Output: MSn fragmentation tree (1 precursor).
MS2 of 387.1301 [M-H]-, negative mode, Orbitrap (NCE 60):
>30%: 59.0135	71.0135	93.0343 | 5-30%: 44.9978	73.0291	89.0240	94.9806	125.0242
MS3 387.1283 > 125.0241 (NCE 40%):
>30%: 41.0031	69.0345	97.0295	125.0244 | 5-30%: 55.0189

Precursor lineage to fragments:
C17H23O10- -(C11H18O7)-> C6H5O3-
- Which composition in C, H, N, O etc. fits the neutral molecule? C17H24O10
- What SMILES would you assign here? OCC1(O)COC(OCC2OC(Oc3ccccc3)C(O)C(O)C2O)C1O
